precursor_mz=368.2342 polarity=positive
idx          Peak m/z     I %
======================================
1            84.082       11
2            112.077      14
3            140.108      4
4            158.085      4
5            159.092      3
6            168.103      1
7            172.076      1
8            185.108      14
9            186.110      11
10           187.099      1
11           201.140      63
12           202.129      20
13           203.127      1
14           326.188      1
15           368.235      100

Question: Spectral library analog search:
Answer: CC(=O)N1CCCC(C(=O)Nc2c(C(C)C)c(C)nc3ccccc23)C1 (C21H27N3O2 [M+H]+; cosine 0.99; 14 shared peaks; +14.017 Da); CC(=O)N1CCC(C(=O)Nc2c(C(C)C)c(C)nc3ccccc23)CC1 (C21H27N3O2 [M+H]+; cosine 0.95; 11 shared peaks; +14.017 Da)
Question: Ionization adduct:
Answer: [M+H]+
Question: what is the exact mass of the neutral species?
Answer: 367.2260
Question: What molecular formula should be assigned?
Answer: C22H29N3O2
Question: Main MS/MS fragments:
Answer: 201.140 C13H17N2+; 185.108 C12H13N2+; 159.092 C10H11N2+; 158.085 C10H10N2+; 140.108 C8H14NO+; 112.077 C6H10NO+; 84.082 C5H10N+
Question: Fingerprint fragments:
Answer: 84.082 = tetrahydropyridinium (piperidine type)
Question: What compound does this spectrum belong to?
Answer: N-[2-methyl-3-(propan-2-yl)quinolin-4-yl]-1-propanoylpiperidine-3-carboxamide
Question: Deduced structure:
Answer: CCC(=O)N1CCCC(C(=O)Nc2c(C(C)C)c(C)nc3ccccc23)C1
Question: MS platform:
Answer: Bruker timsTOF Pro 2
Question: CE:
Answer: stepped 20/40/60 eV
Question: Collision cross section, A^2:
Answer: 188.8
